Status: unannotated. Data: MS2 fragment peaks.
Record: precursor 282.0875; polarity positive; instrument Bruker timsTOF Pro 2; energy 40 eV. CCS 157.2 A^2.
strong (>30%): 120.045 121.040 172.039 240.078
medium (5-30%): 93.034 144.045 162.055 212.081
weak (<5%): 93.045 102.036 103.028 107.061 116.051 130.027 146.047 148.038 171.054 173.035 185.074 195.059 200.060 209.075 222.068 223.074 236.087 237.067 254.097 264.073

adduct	[M+H-H2O]+
neutral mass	299.0906
fragments	240.078 C13H10N3O2+; 172.039 C10H6NO2+; 144.045 C9H6NO+; 121.040 C6H5N2O+; 120.045 C7H6NO+
formula	C15H13N3O4
rdbe	11
smiles	O1c2ccccc2NC(=O)C1CC(=O)Nc1cccnc1O
